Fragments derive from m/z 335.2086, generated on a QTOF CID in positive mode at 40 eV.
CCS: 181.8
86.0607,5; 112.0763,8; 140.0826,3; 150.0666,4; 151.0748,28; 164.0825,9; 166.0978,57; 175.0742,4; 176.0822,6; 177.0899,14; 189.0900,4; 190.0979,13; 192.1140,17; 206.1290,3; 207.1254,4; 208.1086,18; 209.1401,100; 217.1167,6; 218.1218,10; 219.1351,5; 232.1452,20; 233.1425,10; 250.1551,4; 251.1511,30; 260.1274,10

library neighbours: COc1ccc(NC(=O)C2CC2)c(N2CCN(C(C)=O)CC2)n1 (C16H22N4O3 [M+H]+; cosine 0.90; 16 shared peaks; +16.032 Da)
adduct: [M+H]+
formula: C17H26N4O3
smiles: COc1ccc(NC(=O)CC(C)C)c(N2CCN(C(C)=O)CC2)n1
